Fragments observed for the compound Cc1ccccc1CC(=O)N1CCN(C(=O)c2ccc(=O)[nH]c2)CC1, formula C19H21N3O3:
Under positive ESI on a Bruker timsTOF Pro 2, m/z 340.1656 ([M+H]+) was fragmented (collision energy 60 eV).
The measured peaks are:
66.0335:3[C4H4N+] 77.0382:18[C6H5+] 79.0540:16[C6H7+] 87.0914:21[C4H11N2+] 91.0544:20[C7H7+] 94.0290:24[C5H4NO+] 103.0543:13[C8H7+] 105.0700:100[C8H9+] 122.0240:57[C6H4NO2+]
